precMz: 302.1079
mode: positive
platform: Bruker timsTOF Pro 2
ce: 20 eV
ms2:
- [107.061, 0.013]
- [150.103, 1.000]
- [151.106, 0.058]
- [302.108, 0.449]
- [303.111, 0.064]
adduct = [M+H]+
formula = C14H15N5OS
groups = tertiary amine; thiophene; imidazole
smiles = CC(c1nnc(-c2cccs2)o1)N1CCn2ccnc2C1
